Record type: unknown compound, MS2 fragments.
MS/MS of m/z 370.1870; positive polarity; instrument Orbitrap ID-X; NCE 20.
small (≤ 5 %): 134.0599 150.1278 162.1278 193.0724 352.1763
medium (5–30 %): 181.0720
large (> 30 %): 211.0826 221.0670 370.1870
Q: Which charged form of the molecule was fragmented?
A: [M+H]+
Q: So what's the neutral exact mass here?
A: 369.1801
Q: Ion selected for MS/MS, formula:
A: C19H24N5O3+
Q: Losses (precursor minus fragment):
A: H2O (water) to 352.1763
Q: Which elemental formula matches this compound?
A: C19H23N5O3
Q: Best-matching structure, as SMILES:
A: c1cc(NC(=O)Cn2cnc3c2c(=O)n(C)c(=O)n3C)ccc1C(C)CC
